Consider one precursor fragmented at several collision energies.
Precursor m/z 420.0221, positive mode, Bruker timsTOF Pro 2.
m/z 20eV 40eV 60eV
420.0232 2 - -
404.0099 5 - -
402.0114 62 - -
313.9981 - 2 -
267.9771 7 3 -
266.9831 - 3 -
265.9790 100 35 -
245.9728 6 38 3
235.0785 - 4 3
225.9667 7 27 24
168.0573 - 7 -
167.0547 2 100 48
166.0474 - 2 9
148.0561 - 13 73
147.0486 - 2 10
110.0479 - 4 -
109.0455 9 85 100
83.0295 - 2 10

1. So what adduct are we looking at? [M+H]+
2. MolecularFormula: C17H14BrF4NO2
3. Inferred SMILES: O=C(Cc1ccc(F)cc1)NC(CO)c1ccc(Br)cc1C(F)(F)F
